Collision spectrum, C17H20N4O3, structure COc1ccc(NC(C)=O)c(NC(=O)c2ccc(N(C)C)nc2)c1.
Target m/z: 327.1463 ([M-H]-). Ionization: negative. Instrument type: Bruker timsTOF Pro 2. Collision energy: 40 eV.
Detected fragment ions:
"m/z","相対強度","帰属"
"121.042","3","C6H5N2O-"
"148.028","3",""
"149.035","14",""
"163.049","2",""
"236.072","3",""
"237.078","14",""
"237.088","2",""
"252.102","100",""
"254.092","6",""
"270.113","80",""
"285.139","2","C15H17N4O2-"
